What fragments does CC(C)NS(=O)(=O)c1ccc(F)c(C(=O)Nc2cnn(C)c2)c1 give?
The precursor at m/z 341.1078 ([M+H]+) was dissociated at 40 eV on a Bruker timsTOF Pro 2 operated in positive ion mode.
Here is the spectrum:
strong (>30%): 163.043 201.997 [C7H5FNO3S+] 218.073 [C11H9FN3O+]
medium (5-30%): 109.040 [C5H5N2O+] 122.017 123.024 [C7H4FO+] 139.019 173.051 186.986 [C7H4FO3S+] 189.046 [C10H6FN2O+] 190.054 191.062 299.060
weak (<5%): 146.040 201.046 [C11H6FN2O+] 203.995
